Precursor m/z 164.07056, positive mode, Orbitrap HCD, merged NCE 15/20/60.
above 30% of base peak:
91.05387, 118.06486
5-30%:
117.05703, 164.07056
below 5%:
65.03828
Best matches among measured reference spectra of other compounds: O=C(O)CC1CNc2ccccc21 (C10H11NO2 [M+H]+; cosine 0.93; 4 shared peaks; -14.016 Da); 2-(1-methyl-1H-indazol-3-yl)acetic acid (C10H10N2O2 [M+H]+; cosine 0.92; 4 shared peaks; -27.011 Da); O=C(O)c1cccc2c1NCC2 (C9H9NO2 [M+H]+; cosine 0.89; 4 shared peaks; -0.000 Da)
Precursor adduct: [M+H]+
Which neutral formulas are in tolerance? C9H9NO2 (-0.3 ppm), C4H10ClN5 (+5.0 ppm)
What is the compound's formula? C9H9NO2
Report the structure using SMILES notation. O=C(O)C1CNc2ccccc21
State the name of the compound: Indoline-3-carboxylic acid
